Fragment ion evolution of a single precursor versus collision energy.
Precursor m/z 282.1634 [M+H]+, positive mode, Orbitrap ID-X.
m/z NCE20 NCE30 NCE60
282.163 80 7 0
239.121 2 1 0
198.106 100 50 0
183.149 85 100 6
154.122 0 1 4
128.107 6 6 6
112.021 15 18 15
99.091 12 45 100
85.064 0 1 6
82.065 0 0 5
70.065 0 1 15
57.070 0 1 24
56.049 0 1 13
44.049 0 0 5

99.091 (C5H11N2+) becomes the base peak at high energy, while 198.106 (C9H16N3S+) holds that role at low energy.
Question: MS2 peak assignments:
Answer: 198.106 C9H16N3S+, 183.149 C10H19N2O+, 112.021 C5H6NS+, 99.091 C5H11N2+, 70.065 C4H8N+, 57.070 C4H9+, 56.049 C3H6N+
Question: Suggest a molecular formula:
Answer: C14H23N3OS
Question: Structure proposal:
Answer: CCCCC(=O)N1CCN(Cc2nc(C)cs2)CC1
